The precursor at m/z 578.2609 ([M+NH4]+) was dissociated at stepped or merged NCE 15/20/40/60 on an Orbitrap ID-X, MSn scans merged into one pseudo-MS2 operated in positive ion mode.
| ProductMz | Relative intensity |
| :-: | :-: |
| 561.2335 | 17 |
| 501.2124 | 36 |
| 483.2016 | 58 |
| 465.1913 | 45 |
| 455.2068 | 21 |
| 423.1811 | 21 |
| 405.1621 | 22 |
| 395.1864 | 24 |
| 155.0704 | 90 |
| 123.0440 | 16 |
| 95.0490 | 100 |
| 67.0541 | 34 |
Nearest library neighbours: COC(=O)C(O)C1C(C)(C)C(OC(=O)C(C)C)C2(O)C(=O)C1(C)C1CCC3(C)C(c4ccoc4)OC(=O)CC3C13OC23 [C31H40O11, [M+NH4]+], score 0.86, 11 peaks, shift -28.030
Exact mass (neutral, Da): 560.2258
Formulas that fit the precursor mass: C29H36O11 (+2.3 ppm), C24H33F4N6O3P (-3.1 ppm), C19H41Cl2F3N6O3S (-3.4 ppm); 253 CHNOPSFCl formulas within 5 ppm
What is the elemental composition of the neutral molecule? C29H36O11
Top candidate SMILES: C1(C)(C)C(C(O)C(=O)OC)C2(C)C(=O)C(O)(C1OC(C)=O)C1OC13C1CC(=O)OC(c4ccoc4)C1(C)CCC23
